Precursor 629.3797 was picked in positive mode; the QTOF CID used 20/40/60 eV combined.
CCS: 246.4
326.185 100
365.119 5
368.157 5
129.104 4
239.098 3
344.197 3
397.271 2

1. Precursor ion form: [2M+Na]+
2. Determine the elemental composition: C17H25N3O2
3. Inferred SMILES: COCC(O)CN1CCC(n2c(C)nc3ccccc32)CC1
4. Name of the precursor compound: (2S)-1-methoxy-3-[4-(2-methyl-1H-1,3-benzodiazol-1-yl)piperidin-1-yl]propan-2-ol
